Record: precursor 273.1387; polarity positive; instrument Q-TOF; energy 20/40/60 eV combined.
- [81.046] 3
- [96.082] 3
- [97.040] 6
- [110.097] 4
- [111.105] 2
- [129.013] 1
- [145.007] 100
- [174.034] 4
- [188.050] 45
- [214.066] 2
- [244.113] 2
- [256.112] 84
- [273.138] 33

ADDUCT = [M+H]+
NEUTRAL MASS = 272.1307
CANDIDATE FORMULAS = C19H16N2 (+0.3 ppm), C11H20N4O2S (+2.7 ppm), C16H17FN2O (-3.9 ppm), C6H21ClN8S (+5.8 ppm), C13H18F2N2O2 (-8.1 ppm); 17 CHNOPSFCl formulas within 10 ppm
FORMULA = C11H20N4O2S
PRECURSOR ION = C11H21N4O2S+
GROUPS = primary amine, sulfonamide, piperidine, pyrazole
SMILES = CC(N)C1CCCN(S(=O)(=O)c2cnn(C)c2)C1
